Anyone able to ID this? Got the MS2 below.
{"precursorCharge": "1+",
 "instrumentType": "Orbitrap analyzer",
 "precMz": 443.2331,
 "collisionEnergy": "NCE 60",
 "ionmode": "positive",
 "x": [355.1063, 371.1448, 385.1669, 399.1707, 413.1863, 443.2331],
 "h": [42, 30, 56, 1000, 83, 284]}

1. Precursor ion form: [M]+
2. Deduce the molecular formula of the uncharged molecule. C28H31N2O3+
3. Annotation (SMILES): CCN(CC)c1ccc2c(-c3ccccc3C(=O)O)c3ccc(=[N+](CC)CC)cc-3oc2c1
4. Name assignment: Rhodamine B cation
